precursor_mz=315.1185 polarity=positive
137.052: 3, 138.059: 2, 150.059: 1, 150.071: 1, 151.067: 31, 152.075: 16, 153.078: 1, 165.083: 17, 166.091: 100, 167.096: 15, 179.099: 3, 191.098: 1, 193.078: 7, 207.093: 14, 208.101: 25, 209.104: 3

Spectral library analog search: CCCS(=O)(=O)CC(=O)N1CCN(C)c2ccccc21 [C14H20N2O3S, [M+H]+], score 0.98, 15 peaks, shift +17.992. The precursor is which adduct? [M+H]+. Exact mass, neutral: 314.1100. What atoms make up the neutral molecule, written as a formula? C14H19FN2O3S. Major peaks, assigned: 207.093 C11H12FN2O+, 193.078 C10H10FN2O+, 179.099 C10H12FN2+, 166.091 C6H16NO2S+, 165.083 C9H10FN2+, 152.075 C5H14NO2S+, 151.067 C8H8FN2+. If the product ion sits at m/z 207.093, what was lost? C3H8O2S. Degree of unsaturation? 6. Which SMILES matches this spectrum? CCCS(=O)(=O)CC(=O)N1CCN(C)c2cc(F)ccc21. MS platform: Bruker timsTOF Pro 2. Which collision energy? 40 eV. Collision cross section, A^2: 165.8.
